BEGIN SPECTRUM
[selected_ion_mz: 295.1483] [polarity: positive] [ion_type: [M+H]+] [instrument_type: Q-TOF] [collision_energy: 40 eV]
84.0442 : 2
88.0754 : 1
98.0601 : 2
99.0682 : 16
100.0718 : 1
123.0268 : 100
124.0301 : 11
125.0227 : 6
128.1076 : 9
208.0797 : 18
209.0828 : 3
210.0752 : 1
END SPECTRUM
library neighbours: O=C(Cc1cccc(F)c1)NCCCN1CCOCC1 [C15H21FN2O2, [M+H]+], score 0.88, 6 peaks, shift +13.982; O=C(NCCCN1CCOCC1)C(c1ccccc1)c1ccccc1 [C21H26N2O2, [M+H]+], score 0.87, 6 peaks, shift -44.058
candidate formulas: C15H22N2O2S (+2.8 ppm), C13H24FO4P (+4.8 ppm), C8H19FN8OS (+8.0 ppm); 24 CHNOPSFCl formulas within 10 ppm
formula: C15H22N2O2S
smiles: C(Sc1ccccc1)C(=O)NCC(C)N1CCOCC1
